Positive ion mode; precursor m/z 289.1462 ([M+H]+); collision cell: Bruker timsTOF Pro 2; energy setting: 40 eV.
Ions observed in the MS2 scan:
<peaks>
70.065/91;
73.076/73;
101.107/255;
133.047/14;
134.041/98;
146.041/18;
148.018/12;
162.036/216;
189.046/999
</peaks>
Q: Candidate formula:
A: C15H17FN4O
Q: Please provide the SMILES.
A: CN(C(=O)c1c[nH]nc1-c1ccc(F)cc1)C1CCNC1
